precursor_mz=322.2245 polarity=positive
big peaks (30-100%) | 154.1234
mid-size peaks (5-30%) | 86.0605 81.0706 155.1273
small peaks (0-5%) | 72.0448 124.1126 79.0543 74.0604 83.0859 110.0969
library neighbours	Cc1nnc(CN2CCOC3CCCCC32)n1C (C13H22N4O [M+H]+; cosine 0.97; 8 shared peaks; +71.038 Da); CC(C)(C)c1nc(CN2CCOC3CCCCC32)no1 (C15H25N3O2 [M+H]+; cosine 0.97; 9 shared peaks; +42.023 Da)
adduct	[M+H]+
candidate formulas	C16H27N5O2 (+2.3 ppm), C15H32ClN3O2 (-3.4 ppm), C13H31N5O2S (-8.2 ppm); 10 CHNOPSFCl formulas within 10 ppm
formula	C16H27N5O2
rdbe	6
smiles	C1CCC2C(C1)OCCN2Cc1nnnn1CC1CCOCC1
instrument	Bruker timsTOF Pro 2
collision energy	60 eV
ccs	182.0
